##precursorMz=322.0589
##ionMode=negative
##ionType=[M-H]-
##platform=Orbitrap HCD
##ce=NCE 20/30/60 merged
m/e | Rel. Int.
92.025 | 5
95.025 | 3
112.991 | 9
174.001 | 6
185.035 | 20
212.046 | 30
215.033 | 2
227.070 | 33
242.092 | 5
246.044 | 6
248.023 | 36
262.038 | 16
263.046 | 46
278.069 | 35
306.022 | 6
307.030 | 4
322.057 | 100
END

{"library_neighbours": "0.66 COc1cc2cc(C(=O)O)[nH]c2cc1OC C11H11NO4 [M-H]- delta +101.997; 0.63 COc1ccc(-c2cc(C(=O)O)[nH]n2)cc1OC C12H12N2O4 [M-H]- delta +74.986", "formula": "C14H14ClN3O4", "fragments": "278.069 C13H13ClN3O2-; 262.038 C12H9ClN3O2-; 248.023 C11H7ClN3O2-", "smiles": "COc1ccc(CNc2nc(Cl)cnc2C(=O)O)c(OC)c1"}
